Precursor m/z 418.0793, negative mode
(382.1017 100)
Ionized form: [M+Cl]-
Mass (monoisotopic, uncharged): 383.1093
Formulas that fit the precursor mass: C17H16F3N3O4 (+1.6 ppm), C11H18FN5O9 (+2.7 ppm), C22H19ClFNO2 (+2.8 ppm); 65 CHNOPSFCl formulas within 5 ppm
Elemental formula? C17H16F3N3O4
Proposed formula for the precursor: C17H16ClF3N3O4-
Functional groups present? ester; amide; methoxy; benzene ring; pyrazole; trifluoromethyl
Elucidated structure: COC(=O)c1cnn(CC(=O)NC2(c3ccc(OC(F)(F)F)cc3)CC2)c1
Which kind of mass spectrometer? Orbitrap ID-X
Energy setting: 20% (normalized)
